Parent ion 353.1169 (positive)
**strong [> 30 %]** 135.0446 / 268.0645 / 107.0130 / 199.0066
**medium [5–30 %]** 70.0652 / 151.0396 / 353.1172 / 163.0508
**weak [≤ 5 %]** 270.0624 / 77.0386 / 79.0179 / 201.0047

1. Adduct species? [M+H]+
2. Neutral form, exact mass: 352.1093
3. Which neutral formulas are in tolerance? C16H20N2O5S (+0.9 ppm), C15H21N4O2PS (-7.6 ppm), C11H18ClFN6O4 (+9.7 ppm), C13H16N6O6 (-10.0 ppm); 103 CHNOPSFCl formulas within 10 ppm
4. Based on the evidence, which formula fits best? C16H20N2O5S
5. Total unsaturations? 8
6. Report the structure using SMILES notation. C=CCNC(=O)C1CCCN1S(=O)(=O)c1ccc2c(c1)OCCO2
7. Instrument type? Bruker timsTOF Pro 2
8. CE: stepped 20/40/60 eV
9. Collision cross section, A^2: 179.2
